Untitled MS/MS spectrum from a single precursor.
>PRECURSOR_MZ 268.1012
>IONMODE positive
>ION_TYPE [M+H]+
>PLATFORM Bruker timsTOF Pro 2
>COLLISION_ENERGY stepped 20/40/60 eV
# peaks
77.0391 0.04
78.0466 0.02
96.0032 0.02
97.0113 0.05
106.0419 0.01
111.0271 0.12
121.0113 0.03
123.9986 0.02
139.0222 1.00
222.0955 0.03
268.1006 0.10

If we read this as [M+H]+, the neutral should be 268.1012 - 1.0073 = 267.0939 Da.
The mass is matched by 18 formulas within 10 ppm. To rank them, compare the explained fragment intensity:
C13H17NO3S +3.8 ppm, 100%
C7H18N5O2PS +7.6 ppm, 98%
C8H15F2N5OS -9.8 ppm, 98%
Most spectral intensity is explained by C13H17NO3S; it sits at +3.8 ppm with RDBE 6.
Here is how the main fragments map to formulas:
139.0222 C7H7OS+, loss of C6H11NO2
111.0271 C6H7S+, loss of C7H11NO3
97.0113 C5H5S+, loss of C8H13NO3
77.0391 C6H5+, loss of C7H13NO3S
Substructure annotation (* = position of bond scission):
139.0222 *C(=O)c1sccc1CC
111.0271 *c1sccc1CC
97.0113 *Cc1ccsc1*
The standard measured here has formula C13H17NO3S and structure CCc1ccsc1C(=O)N1CCC(C)(C(=O)O)C1.
